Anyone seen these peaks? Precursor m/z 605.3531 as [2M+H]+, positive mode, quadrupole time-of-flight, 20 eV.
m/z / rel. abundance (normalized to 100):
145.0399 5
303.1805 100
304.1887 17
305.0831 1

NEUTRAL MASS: 302.1743
PRECURSOR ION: C32H45N8O4+
FRAGMENTS: 303.1805 C16H23N4O2+, 145.0399 C8H5N2O+
FORMULA: C16H22N4O2
RDBE: 8
GROUPS: amide, alcohol, tertiary amine, benzene ring, imidazole
SMILES: CC(CO)N1CCCN(C(=O)c2cccc3[nH]cnc23)CC1
